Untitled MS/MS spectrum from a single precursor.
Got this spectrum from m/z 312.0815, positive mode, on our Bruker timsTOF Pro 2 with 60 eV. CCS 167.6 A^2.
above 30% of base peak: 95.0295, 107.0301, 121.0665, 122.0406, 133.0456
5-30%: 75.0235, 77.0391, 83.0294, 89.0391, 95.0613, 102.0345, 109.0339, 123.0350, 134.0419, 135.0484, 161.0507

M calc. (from [M+H]+): 312.0815 - 1.0073 = 311.0742 Da
Taking C13H14FN3O3S from the 62 candidates at 10 ppm (+0.7 ppm error, RDBE 8).
Identify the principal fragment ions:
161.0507 C9H6FN2+, loss of C4H9NO3S
95.0295 C6H4F+, loss of C7H11N3O3S
77.0391 C6H5+, loss of C7H10FN3O3S; phenyl
The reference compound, O=S(=O)(c1cnn(-c2ccccc2F)c1)N1CCC(O)C1, has the formula C13H14FN3O3S.
